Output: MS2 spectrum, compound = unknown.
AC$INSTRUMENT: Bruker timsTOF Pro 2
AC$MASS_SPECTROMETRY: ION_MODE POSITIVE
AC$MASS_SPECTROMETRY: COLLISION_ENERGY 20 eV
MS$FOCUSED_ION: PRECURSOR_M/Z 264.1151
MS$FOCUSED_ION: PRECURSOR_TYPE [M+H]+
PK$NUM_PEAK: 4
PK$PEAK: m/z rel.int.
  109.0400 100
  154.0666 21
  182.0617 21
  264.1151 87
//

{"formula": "C13H14FN3O2", "smiles": "COc1ccc(N(C)C(=O)c2cnn(C)c2)cc1F"}
